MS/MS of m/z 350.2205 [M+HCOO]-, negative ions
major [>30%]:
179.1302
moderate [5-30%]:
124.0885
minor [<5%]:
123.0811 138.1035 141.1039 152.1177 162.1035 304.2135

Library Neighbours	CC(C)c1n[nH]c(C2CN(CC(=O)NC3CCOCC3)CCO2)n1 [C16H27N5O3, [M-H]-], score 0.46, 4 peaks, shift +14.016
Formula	C16H27N5O
Groups	urea
Smiles	CC(C)c1nnc2n1CC(NC(=O)NC1CCCCC1)CC2
Instrument	Bruker timsTOF Pro 2
Collision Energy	40 eV
Ccs	195.6
